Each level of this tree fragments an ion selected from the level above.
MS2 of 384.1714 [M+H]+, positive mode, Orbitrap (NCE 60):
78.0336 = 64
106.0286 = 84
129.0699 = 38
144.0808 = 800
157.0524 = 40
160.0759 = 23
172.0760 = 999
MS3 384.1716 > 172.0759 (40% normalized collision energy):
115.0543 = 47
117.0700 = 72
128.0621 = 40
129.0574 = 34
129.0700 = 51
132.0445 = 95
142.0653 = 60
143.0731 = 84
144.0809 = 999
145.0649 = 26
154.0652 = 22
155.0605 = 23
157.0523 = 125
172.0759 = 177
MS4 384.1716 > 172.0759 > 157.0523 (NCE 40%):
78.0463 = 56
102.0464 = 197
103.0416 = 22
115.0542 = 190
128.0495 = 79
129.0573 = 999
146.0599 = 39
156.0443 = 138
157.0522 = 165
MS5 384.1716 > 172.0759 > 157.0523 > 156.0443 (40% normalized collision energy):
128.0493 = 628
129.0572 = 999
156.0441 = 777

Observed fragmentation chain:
C24H22N3O2+ -(C13H12N2O)-> C11H10NO+ -(CH3)-> C10H7NO+ -(H)-> C10H6NO+
What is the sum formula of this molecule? C24H21N3O2. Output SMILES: Cc1ccccc1N(Cc1cc2cccc(C)c2[nH]c1=O)C(=O)c1cccnc1.
